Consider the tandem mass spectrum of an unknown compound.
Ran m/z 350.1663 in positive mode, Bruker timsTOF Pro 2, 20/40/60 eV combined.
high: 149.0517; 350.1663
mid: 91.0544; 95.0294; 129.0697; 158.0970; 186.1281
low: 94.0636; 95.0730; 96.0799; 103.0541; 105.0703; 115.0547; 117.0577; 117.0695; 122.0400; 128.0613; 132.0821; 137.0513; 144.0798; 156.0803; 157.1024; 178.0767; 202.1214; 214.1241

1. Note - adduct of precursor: [M+H-NH3]+
2. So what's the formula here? C21H23FN4O
3. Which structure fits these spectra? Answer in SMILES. NCC1(c2ccccc2)CCN(Cc2nc(-c3ccc(F)cc3)no2)CC1
